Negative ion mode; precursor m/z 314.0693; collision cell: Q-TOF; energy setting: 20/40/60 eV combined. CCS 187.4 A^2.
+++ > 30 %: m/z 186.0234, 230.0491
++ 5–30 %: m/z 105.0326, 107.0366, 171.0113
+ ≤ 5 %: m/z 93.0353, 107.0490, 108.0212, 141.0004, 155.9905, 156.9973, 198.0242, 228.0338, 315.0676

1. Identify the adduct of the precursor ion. [M-H]-
2. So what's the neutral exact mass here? 315.0777
3. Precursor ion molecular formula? C13H16NO6S-
4. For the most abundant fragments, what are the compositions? 171.0113 C7H7O3S-; 108.0212 C6H4O2-; 107.0490 C7H7O-; 105.0326 C7H5O-
5. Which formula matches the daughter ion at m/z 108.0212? C6H4O2-
6. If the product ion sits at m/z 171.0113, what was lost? C6H9NO3
7. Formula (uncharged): C13H17NO6S
8. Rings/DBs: 6
9. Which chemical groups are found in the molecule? carboxylic acid, methoxy, sulfonamide, benzene ring, morpholine
10. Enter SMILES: COc1ccccc1S(=O)(=O)N1CCOC(CC(=O)O)C1
